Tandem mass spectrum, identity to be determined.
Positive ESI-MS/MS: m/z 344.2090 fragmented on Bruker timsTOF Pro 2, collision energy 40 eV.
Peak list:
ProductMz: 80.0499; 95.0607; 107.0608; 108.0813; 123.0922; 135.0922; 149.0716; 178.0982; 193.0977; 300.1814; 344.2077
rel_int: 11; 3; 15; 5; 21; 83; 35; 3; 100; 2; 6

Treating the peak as [M+H]+ leaves a neutral of 344.2090 - 1.0073 = 343.2017 Da.
28 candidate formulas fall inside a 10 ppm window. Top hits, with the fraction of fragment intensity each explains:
C15H26FN5O3 -0.7 ppm, 99%
C16H30N3O3P -2.2 ppm, 99%
C18H25N5O2 +2.6 ppm, 99%
Result: C18H25N5O2 (+2.6 ppm, RDBE 9). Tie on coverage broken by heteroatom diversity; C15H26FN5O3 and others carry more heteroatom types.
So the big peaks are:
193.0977 C10H13N2O2+, loss of C8H13N3
149.0716 C8H9N2O+, loss of C10H17N3O
135.0922 C8H11N2+, loss of C10H15N3O2
123.0922 C7H11N2+, loss of C11H15N3O2
107.0608 C6H7N2+, loss of C12H19N3O2
For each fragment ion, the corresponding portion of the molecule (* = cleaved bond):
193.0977 *C(=O)c1nn(C)c2c1CC(C)OC2C
135.0922 *CCc1c(C*)ncn1CC
Match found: C18H25N5O2 / CCn1cnc2c1CCN(C(=O)c1nn(C)c3c1CC(C)OC3C)C2
